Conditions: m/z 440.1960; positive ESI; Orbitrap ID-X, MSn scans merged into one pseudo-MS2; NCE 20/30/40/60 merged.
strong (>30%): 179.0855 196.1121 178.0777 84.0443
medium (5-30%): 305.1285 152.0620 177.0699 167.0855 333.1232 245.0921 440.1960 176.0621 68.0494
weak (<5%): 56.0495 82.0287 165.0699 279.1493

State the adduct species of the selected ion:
[M+H]+
From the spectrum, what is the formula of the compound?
C27H25N3O3
What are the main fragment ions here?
305.1285 C19H17N2O2+, 196.1121 C14H14N+, 179.0855 C14H11+, 178.0777 C14H10+, 84.0443 C4H6NO+
Canonical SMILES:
Cc1cccc(N2C(=O)NC(CCC(=O)N3Cc4ccccc4-c4ccccc4C3)C2=O)c1
